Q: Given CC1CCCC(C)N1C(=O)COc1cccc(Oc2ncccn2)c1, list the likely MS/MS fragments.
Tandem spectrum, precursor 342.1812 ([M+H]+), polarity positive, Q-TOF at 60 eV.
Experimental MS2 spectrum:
abundant (over 30%): 70.065 [C4H8N+],77.039 [C6H5+],84.081 [C5H10N+],98.097 [C6H12N+],104.050 [C7H6N+],112.113 [C7H14N+],130.066 [C9H8N+],146.061 [C9H8NO+]
less abundant (5 to 30%): 79.054 [C6H7+],95.086 [C7H11+],105.034 [C7H5O+],118.065 [C8H8N+],126.128 [C8H16N+],158.060 [C10H8NO+],173.072 [C10H9N2O+],201.066 [C11H9N2O2+]
